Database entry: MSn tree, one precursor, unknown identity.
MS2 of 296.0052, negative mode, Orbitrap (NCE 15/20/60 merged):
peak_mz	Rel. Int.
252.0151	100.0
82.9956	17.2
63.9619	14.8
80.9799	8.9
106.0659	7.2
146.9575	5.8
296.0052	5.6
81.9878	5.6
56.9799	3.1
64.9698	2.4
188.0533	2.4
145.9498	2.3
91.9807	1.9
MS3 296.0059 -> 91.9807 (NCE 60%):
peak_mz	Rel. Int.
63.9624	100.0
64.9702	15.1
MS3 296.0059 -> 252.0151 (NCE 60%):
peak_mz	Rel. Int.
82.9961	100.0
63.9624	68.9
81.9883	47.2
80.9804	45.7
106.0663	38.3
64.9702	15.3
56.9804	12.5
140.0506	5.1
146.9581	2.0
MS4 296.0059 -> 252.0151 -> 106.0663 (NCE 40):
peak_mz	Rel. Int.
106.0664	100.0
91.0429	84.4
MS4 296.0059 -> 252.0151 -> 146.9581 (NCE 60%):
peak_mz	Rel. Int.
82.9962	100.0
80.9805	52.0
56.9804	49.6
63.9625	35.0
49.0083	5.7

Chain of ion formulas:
C12H10NO4S2- -(C11H8O2S)-> CH2NO2S-
C12H10NO4S2- -(CO2)-> C11H10NO2S2- -(C4H2O2S2)-> C7H8N-
C12H10NO4S2- -(CO2)-> C11H10NO2S2- -(C7H7N)-> C4H3O2S2-
{"adduct": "[M-H]-", "formula": "C12H11NO4S2", "smiles": "C(=O)(O)c1cc(S(=O)(=O)N(C)c2ccccc2)cs1"}
